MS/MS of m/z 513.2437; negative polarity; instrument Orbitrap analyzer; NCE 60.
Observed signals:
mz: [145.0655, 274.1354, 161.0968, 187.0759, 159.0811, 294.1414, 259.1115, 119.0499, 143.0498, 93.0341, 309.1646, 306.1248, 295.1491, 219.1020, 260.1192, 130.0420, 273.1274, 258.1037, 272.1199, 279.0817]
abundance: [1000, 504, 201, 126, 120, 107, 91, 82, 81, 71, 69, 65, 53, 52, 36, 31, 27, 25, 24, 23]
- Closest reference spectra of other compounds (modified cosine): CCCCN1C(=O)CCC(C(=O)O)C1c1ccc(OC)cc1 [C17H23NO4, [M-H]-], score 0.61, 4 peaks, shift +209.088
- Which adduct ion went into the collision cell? [M-H]-
- What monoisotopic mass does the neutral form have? 514.2519
- Formula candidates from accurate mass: C24H34F4N6S (+1.6 ppm), C25H36F6O4 (-1.6 ppm), C33H35FO4 (-1.9 ppm), C20H39F5N2O5S (+1.9 ppm); 126 CHNOPSFCl formulas within 5 ppm
- What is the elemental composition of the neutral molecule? C33H35FO4
- Structure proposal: COc1ccc(F)c(-c2ccc(COc3cccc(C(CC(=O)O)C4CC4)c3)cc2C2=CCCC2(C)C)c1
